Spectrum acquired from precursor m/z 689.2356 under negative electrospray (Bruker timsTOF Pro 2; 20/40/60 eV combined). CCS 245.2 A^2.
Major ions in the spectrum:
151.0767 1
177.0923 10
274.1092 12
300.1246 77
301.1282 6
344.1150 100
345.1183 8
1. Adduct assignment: [2M-H]-
2. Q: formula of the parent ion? C36H37N2O12-
3. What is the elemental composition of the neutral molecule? C18H19NO6
4. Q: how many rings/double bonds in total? 10
5. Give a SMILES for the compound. CC(C)(C(=O)NCc1ccc(C(=O)O)o1)c1ccc2c(c1)OCCO2
6. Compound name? 5-{[2-(2,3-dihydro-1,4-benzodioxin-6-yl)-2-methylpropanamido]methyl}furan-2-carboxylic acid
